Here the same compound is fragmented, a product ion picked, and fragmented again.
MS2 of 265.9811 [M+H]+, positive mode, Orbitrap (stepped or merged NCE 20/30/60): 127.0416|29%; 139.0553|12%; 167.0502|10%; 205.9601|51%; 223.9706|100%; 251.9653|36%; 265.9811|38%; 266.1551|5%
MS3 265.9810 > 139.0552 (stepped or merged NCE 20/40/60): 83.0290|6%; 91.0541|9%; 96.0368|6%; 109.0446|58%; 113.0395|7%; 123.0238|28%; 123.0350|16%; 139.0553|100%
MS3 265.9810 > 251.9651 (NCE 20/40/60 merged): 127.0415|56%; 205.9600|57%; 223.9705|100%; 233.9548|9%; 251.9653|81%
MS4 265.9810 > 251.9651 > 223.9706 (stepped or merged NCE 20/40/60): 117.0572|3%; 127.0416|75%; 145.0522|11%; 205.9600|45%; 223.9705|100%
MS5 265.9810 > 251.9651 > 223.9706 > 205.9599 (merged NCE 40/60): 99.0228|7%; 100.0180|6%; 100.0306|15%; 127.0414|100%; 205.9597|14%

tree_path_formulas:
C11H9BrNO2+ -(CH2)-> C10H7BrNO2+ -(CO)-> C9H7BrNO+ -(H2O)-> C9H5BrN+
{"formula": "C11H8BrNO2", "smiles": "COC(=O)c1ccc2c(Br)cccc2n1"}
